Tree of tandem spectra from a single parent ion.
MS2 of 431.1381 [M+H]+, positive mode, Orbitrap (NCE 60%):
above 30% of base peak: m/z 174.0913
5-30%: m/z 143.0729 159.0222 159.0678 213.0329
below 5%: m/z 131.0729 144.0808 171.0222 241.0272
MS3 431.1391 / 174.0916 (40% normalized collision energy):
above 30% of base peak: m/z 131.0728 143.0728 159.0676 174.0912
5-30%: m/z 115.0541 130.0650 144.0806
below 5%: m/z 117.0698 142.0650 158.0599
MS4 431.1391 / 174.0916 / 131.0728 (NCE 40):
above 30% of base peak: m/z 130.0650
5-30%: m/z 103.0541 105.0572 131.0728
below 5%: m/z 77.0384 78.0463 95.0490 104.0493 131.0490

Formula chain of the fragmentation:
C20H23N4O5S+, minus C9H11N3O4S gives C11H12NO+, minus C2H3O gives C9H9N+
Formula: C20H22N4O5S
Smiles: COc1ccc2[nH]cc(CCNC(=O)c3sc(NC(=O)CCC(=O)O)nc3C)c2c1
Name: EiM08-26631
